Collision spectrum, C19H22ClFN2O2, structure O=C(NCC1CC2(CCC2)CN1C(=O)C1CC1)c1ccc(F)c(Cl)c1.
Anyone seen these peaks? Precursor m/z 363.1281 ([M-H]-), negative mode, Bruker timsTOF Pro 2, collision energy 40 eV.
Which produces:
high (>30%) at m/z 128.9914; 363.1295.
mid (5-30%) at m/z 84.0459; 165.1028; 171.9958.
low (<5%) at m/z 124.0772; 162.0356; 205.0978.
CCS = 192.5
